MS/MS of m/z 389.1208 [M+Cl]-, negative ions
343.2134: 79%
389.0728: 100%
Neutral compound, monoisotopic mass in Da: 354.1510
What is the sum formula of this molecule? C18H24ClFN2O2
Which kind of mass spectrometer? Orbitrap ID-X
Energy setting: NCE 20%
